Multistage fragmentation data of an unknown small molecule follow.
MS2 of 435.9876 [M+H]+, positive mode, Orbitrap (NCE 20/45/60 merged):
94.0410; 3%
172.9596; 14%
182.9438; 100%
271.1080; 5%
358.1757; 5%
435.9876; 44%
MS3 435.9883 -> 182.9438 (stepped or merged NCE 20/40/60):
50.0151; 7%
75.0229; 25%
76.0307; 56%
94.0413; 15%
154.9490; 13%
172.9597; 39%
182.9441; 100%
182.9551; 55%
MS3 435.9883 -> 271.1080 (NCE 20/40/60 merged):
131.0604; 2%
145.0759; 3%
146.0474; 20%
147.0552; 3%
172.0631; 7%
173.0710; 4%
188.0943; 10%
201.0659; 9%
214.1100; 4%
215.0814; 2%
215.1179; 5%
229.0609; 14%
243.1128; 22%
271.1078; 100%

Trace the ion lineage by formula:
C18H16BrClN3OS+ -(C11H12ClN3S)-> C7H4BrO+
Question: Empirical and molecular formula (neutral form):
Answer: C18H15BrClN3OS
Question: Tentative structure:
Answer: C1CN(C(=O)c2cccc(Br)c2)CCN1c1nc2ccc(Cl)cc2s1
